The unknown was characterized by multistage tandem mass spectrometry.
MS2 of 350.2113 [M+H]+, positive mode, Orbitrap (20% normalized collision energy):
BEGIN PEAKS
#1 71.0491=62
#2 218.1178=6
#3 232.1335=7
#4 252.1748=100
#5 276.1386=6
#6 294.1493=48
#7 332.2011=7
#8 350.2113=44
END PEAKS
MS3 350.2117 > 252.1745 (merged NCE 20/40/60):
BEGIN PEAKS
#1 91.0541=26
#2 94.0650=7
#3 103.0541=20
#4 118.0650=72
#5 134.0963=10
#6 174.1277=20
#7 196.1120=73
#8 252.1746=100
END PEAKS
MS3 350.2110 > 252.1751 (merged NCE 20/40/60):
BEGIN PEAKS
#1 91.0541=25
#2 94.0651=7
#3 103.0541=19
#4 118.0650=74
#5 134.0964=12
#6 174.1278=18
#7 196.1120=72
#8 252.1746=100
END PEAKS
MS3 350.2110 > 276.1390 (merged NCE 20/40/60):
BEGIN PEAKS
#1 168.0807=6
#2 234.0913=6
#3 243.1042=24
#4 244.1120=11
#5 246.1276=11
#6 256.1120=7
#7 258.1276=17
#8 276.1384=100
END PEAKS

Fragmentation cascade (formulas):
C23H28NO2+ -(C5H6O2)-> C18H22N+
C23H28NO2+ -(C5H6O2)-> C18H22N+
C23H28NO2+ -(C4H10O)-> C19H18NO+
Formula: C23H27NO2
Smiles: CC1(c2ccccc2)CC(C)(C)N(C(=O)C2CCCO2)c2ccccc21
